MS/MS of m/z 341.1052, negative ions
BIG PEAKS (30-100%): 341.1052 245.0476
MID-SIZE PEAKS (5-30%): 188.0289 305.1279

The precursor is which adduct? [M-H]-. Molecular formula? C19H19ClN2O2. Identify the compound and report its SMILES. O=C(Nc1ccccc1)c1ccc(Cl)c(NC(=O)C2CCCC2)c1. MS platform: Orbitrap ID-X. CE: NCE 30.
